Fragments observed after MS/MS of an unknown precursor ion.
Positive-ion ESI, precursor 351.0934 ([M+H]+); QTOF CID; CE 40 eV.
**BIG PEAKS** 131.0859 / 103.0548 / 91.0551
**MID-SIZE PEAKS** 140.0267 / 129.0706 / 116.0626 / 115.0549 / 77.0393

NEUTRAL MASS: 350.0856
PRECURSOR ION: C17H20ClN2O2S+
FRAGMENTS: 140.0267 C7H7ClN+; 131.0859 C10H11+; 129.0706 C10H9+; 116.0626 C9H8+; 115.0549 C9H7+; 103.0548 C8H7+; 91.0551 C7H7+; 77.0393 C6H5+
DIAGNOSTIC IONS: 91.0551 = benzyl/tropylium, 77.0393 = phenyl
FORMULA: C17H19ClN2O2S
RDBE: 9
GROUPS: secondary amine; sulfonamide; benzene ring; aryl chloride
SMILES: NS(=O)(=O)c1ccc(CNCC2(c3ccccc3)CC2)cc1Cl
